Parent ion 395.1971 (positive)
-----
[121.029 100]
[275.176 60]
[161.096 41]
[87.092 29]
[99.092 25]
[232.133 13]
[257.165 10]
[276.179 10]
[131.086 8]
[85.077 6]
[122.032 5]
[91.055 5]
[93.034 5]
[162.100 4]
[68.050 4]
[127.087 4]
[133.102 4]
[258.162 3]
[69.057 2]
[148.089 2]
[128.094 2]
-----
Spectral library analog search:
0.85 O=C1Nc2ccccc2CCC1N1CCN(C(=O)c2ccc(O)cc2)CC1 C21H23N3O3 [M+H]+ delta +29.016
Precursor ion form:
[M+H]+
Formulas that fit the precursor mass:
C13H30ClF3N6S (+1.3 ppm), C23H26N2O4 (+1.4 ppm), C16H23F5N6 (-1.6 ppm), C17H27N6O3P (+4.1 ppm), C16H23FN8O3 (+5.3 ppm); 89 CHNOPSFCl formulas within 10 ppm
Best-fit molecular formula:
C23H26N2O4
Peak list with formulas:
275.176 C16H23N2O2+, 257.165 C16H21N2O+, 232.133 C14H18NO2+, 161.096 C11H13O+, 131.086 C10H11+, 121.029 C7H5O2+, 99.092 C5H11N2+, 87.092 C4H11N2+
Peaks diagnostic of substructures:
91.055 = benzyl/tropylium
Structure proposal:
O=C(COc1ccc2c(c1)CCCC2)N1CCN(C(=O)c2ccccc2O)CC1
Instrument:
Bruker timsTOF Pro 2
Energy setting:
40 eV
Collision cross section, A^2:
197.6
